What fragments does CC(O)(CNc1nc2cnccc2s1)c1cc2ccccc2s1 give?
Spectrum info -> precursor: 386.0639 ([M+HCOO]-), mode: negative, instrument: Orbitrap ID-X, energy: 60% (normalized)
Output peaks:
70.029	67	C3H4NO-
82.029	30
125.017	67
133.011	596	C8H5S-
135.001	999	C6H3N2S-
149.004	401	C6H3N3S-
164.028	24	C7H6N3S-
206.038	522	C9H8N3OS-
